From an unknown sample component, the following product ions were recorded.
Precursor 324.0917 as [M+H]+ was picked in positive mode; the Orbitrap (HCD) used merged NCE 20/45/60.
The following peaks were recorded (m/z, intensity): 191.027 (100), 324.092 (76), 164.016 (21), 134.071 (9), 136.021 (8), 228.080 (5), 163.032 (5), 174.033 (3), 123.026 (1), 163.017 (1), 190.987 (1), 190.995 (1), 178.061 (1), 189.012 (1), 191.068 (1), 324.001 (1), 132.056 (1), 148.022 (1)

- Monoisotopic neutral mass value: 323.0841
- Any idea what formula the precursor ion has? C16H14N5OS+
- Base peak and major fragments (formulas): 191.027 C9H7N2OS+, 136.021 C7H6NS+, 134.071 C7H8N3+
- Label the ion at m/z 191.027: C9H7N2OS+
- What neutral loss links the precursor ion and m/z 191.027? C7H7N3
- Formula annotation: C16H13N5OS
- Equivalents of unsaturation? 13
- Functional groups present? amide; benzene ring; imidazole; thiazole
- Compound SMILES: Cc1cn2nc(C(=O)Nc3nc4c(C)cccc4s3)ccc2n1
